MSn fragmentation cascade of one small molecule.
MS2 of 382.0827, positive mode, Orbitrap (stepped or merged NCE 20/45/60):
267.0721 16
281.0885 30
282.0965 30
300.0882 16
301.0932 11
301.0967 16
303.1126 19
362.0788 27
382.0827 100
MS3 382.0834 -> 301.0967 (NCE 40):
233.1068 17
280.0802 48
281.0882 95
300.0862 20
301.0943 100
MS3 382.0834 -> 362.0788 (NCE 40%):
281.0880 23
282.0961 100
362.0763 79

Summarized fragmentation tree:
C17H15F3N3O2S+ -(H3NO2S)-> C17H12F3N2+
C17H15F3N3O2S+ -(FH)-> C17H14F2N3O2S+
adduct: [M+H]+
formula: C17H14F3N3O2S
smiles: Cc1ccc(-c2cc(C(F)(F)F)nn2-c2ccc(S(N)(=O)=O)cc2)cc1
name: celecoxib
